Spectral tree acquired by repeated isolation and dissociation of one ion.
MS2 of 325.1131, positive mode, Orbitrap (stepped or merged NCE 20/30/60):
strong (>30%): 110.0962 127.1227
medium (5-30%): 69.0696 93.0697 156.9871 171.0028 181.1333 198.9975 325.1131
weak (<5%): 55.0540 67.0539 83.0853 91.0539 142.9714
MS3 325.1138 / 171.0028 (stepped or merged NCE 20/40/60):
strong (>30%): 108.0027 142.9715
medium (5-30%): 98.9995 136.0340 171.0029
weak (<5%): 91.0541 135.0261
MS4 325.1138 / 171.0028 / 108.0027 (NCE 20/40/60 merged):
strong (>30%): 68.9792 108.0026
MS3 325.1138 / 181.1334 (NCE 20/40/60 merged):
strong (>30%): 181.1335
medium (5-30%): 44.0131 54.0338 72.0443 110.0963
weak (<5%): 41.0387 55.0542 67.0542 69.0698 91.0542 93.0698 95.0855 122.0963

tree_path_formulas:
C16H22ClN2OS+, minus C8H14N2O gives C8H8ClS+, minus C2H4Cl gives C6H4S+
C16H22ClN2OS+, minus C6H5ClS gives C10H17N2O+
Ion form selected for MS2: [M+H]+. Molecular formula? C16H21ClN2OS. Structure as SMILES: O=C(CCSc1ccc(Cl)cc1)NN=C1CCCCCC1.
